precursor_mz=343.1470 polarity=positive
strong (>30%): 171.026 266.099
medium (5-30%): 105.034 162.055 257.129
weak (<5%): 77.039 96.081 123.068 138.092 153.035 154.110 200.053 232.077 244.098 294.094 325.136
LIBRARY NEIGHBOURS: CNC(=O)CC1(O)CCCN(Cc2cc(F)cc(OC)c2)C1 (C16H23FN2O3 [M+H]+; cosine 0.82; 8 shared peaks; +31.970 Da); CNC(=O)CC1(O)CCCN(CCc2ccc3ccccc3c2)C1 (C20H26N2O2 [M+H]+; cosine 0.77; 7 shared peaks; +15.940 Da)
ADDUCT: [M+H]+
NEUTRAL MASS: 342.1391
CANDIDATE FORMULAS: C13H21F3N2O5 (-1.6 ppm), C16H20F2N2O4 (+1.8 ppm), C13H28Cl2N4S (-4.2 ppm), C16H24Cl2N4 (+5.6 ppm), C13H20FN6O2P (+8.1 ppm); 64 CHNOPSFCl formulas within 10 ppm
FORMULA: C16H20F2N2O4
GROUPS: amide; alcohol; tertiary amine; benzene ring; piperidine
SMILES: CNC(=O)CC1(O)CCCN(Cc2cccc3c2OC(F)(F)O3)C1
INSTRUMENT: Bruker timsTOF Pro 2
COLLISION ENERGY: 40 eV
CCS: 172.8
